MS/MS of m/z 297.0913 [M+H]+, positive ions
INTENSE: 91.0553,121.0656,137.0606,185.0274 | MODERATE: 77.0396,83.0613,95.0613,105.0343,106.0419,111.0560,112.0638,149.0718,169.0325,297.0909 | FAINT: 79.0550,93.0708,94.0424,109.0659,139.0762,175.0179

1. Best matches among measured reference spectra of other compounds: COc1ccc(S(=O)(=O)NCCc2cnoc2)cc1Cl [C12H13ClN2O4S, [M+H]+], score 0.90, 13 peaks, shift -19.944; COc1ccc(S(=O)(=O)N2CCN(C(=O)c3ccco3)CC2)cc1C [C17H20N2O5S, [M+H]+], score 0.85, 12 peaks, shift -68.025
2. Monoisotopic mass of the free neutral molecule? 296.0831
3. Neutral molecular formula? C13H16N2O4S
4. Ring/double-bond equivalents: 7
5. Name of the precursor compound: 4-methoxy-3-methyl-N-[2-(1,2-oxazol-4-yl)ethyl]benzene-1-sulfonamide
6. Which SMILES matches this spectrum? c1cc(S(=O)(=O)NCCc2cnoc2)cc(C)c1OC
7. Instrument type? Bruker timsTOF Pro 2
8. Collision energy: 20/40/60 eV combined
9. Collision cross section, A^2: 171.4
